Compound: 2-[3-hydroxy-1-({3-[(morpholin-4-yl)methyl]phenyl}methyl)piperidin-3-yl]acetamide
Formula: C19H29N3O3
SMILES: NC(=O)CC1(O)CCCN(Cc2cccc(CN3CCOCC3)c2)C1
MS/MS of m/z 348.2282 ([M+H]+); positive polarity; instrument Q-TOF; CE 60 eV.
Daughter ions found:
#Product m/z | RelativeIntensity | annotation
77.0398 | 224 | C6H5+
79.0552 | 269 | C6H7+
103.0551 | 280 | C8H7+
105.0705 | 999 | C8H9+
